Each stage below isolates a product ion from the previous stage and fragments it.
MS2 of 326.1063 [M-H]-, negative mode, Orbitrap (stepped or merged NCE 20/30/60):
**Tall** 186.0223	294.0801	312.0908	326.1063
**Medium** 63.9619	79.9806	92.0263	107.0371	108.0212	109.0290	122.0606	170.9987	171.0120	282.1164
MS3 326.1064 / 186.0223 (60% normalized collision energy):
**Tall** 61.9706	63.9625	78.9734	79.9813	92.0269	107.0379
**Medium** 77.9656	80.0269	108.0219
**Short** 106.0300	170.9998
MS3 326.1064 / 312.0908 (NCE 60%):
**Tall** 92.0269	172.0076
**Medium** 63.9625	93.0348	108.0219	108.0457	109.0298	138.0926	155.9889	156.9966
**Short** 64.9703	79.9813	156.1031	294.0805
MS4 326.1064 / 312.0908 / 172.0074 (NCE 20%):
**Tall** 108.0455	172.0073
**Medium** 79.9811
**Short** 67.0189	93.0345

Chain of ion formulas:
C15H20NO5S-, minus C8H12O2 gives C7H8NO3S-
C15H20NO5S-, minus CH2 gives C14H18NO5S-, minus C8H12O2 gives C6H6NO3S-
Q: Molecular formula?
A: C15H21NO5S
Q: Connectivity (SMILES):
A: COc1cccc(S(=O)(=O)N2CCC(CCC(=O)O)CC2)c1
